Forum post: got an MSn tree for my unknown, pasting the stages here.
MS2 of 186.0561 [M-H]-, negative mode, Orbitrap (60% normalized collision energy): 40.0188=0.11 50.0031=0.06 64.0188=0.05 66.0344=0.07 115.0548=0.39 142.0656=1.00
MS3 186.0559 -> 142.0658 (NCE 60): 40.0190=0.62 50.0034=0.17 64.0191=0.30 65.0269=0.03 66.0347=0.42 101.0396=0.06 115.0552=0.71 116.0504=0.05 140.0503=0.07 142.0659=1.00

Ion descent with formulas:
C11H8NO2- -(CO2)-> C10H8N-
1. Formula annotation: C11H9NO2
2. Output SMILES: OC(=O)c1[nH]ccc1-c1ccccc1
